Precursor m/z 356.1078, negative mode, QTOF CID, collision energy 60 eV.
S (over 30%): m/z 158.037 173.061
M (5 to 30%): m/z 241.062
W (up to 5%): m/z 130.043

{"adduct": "[M-H]-", "neutral_mass": "357.1147", "formula": "C18H19N3O3S", "smiles": "CCc1ccc2oc(C(=O)Nc3nnc(CC(C)C)s3)cc(=O)c2c1", "name": "6-ethyl-N-[5-(2-methylpropyl)-1,3,4-thiadiazol-2-yl]-4-oxo-4H-chromene-2-carboxamide"}
